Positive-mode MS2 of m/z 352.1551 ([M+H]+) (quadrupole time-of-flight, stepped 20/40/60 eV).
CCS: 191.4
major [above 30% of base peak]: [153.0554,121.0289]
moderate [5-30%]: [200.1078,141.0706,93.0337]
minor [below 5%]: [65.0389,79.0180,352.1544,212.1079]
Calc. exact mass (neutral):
351.1471
Ion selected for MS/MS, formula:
C21H22NO4+
Which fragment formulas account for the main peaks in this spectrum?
200.1078 C13H14NO+, 153.0554 C8H9O3+, 121.0289 C7H5O2+
Label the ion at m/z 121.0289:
C7H5O2+
Proposed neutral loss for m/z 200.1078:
C8H8O3
Which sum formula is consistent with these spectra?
C21H21NO4
Rings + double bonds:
12
Structural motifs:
ester, amide, methoxy, benzene ring, furan
Structure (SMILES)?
COC(=O)c1cc(CN(C)C(=O)Cc2ccc3ccccc3c2)oc1C
